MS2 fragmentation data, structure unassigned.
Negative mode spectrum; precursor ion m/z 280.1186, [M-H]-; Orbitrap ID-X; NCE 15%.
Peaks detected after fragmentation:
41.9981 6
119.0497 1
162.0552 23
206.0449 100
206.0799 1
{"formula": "C14H19NO5", "smiles": "CC(C)(C)OC(=O)NC(CC(=O)O)c1cccc(O)c1"}
